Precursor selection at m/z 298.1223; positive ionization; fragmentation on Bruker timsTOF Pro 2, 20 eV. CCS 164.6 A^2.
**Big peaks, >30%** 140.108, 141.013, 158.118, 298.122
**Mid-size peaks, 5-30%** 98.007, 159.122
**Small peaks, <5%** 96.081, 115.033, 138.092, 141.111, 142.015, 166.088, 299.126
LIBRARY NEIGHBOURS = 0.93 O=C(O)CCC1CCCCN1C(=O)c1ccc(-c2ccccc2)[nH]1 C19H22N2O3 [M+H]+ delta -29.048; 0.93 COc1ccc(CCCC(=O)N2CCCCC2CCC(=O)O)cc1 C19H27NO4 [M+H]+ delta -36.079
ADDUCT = [M+H]+
CANDIDATE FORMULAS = C13H16F5NO (-0.6 ppm), C13H19N3O3S (+1.0 ppm), C10H21Cl2N5O (+9.1 ppm); 32 CHNOPSFCl formulas within 10 ppm
FORMULA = C13H19N3O3S
RDBE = 6
SMILES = O=C(O)CCC1CCCN(C(=O)NCc2cscn2)C1
